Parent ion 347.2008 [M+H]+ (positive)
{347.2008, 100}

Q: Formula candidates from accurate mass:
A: C15H28FN4O2P (+0.4 ppm), C24H26O2 (+0.7 ppm), C17H26N6S (-1.3 ppm), C11H25F3N6O3 (-1.4 ppm), C19H27ClN4 (+3.2 ppm); 17 CHNOPSFCl formulas within 5 ppm
Q: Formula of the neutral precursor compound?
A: C17H26N6S
Q: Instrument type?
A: Orbitrap ID-X
Q: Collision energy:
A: 20% (normalized)
